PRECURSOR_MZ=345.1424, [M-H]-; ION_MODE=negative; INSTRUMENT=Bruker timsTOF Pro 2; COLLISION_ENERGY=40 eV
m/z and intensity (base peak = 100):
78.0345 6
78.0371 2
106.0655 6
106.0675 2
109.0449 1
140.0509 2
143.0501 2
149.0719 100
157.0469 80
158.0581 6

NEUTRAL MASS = 346.1493
PRECURSOR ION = C19H19F2N2O2-
FORMULA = C19H20F2N2O2
RDBE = 10
SMILES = CCc1cnccc1C(=O)NC1CCCc2cc(OC(F)F)ccc21
